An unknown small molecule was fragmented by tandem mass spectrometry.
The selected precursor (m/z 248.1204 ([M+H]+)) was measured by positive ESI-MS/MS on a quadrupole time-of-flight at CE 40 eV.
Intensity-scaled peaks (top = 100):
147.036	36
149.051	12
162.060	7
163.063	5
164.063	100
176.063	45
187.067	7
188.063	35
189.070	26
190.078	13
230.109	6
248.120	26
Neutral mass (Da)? 247.1121. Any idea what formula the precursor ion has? C13H15FN3O+. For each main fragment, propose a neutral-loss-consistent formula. 230.109 C13H13FN3+, 190.078 C10H9FN3+, 188.063 C10H7FN3+, 187.067 C11H8FN2+, 176.063 C9H7FN3+, 164.063 C8H7FN3+, 149.051 C8H6FN2+, 147.036 C8H4FN2+. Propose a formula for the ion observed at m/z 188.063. C10H7FN3+. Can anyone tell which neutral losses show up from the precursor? H2O (water) to 230.109. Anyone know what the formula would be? C13H14FN3O. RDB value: 8. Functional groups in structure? alcohol, benzene ring, pyrrolidine, pyrimidine, aryl fluoride. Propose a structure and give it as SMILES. OCC1CCCN1c1ncnc2ccc(F)cc12.
